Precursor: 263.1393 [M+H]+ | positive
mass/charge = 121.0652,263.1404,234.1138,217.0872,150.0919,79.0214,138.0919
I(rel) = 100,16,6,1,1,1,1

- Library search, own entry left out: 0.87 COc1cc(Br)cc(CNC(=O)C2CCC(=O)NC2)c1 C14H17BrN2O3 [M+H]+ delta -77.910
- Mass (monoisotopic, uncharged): 262.1317
- Which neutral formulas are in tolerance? C14H18N2O3 (+1.1 ppm), C7H18N8OS (-1.5 ppm), C12H20F2N2S (+1.9 ppm); 5 CHNOPSFCl formulas within 5 ppm
- What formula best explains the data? C14H18N2O3
- Fragment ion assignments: 234.1138 C13H16NO3+; 121.0652 C8H9O+
- What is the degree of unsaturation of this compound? 7
- Compound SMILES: c1c(CNC(=O)C2CCC(=O)NC2)cccc1OC
- Which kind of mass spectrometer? Orbitrap ID-X
- Energy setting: NCE 20%
